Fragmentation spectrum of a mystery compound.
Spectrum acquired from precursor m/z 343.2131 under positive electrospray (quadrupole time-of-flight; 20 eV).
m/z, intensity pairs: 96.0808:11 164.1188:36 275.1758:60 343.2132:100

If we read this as [M+H]+, the neutral should be 343.2131 - 1.0073 = 342.2058 Da.
Accurate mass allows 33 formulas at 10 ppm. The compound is C19H26N4O2 (+0.7 ppm, 9 rings plus double bonds).
Fragment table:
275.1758 C16H23N2O2+, loss of C3H4N2
164.1188 C9H14N3+, loss of C10H13NO2
96.0808 C6H10N+, loss of C13H17N3O2
The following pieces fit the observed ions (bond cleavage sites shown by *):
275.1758 *CC1CCCN1CC(=O)NCCc1ccc(OC)cc1
164.1188 *CN1CCCC1Cn1cccn1
96.0808 *CC1CCCN1C*
Match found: C19H26N4O2 / COc1ccc(CCNC(=O)CN2CCCC2Cn2cccn2)cc1
